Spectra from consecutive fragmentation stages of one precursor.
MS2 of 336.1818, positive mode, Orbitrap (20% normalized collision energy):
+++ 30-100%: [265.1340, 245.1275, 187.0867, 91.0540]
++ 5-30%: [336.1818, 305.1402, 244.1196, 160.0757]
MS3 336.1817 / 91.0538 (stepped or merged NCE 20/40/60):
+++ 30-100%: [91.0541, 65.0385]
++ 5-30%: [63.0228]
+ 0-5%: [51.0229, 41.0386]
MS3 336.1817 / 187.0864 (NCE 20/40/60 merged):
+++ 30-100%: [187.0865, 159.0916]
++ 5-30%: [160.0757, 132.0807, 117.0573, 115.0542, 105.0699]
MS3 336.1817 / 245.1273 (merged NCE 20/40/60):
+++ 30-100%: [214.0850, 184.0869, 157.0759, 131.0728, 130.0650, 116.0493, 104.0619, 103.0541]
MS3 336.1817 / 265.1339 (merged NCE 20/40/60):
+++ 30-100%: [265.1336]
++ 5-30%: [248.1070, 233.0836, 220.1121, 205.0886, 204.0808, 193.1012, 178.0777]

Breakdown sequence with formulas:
C19H22N5O+, minus C12H15N5O gives C7H7+
C19H22N5O+, minus C7H7 gives C12H15N5O+
Adduct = [M+H]+
Formula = C19H21N5O
Smiles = Cc1ccc(Nc2n[nH]nc2C(=O)N(C)Cc2ccccc2)cc1C
